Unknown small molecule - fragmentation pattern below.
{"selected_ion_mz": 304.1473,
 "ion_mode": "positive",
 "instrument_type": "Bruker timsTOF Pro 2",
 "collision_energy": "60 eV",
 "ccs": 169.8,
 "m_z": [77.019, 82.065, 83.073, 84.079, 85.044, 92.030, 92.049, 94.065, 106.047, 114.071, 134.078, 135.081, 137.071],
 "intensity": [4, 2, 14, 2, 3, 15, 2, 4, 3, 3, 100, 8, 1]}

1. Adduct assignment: [M+H]+
2. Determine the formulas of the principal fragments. 134.078 C6H10F2N+; 94.065 C6H8N+; 92.030 C3H4F2N+; 85.044 C5H6F+; 83.073 C5H9N+; 77.019 C3H3F2+
3. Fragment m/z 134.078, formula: C6H10F2N+
4. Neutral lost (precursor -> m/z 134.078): C7H10N2O3
5. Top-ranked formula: C13H19F2N3O3
6. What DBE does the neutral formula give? 5
7. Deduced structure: COC1(c2nnc(CN3CCCC3C(F)F)o2)CCOC1
